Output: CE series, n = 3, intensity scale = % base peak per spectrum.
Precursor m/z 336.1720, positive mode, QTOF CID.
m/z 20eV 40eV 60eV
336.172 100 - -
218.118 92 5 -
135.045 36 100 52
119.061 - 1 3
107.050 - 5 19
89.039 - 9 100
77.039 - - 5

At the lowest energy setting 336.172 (C20H22N3O2+) is the base peak; at the highest, 89.039 (C7H5+) is.
Question: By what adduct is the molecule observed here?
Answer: [M+H]+
Question: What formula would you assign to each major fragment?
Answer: 218.118 C13H16NO2+; 135.045 C8H7O2+; 107.050 C7H7O+; 89.039 C7H5+
Question: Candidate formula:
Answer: C20H21N3O2
Question: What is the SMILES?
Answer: O=C(c1cccc(CO)c1)N1CCCC(n2cnc3ccccc32)C1
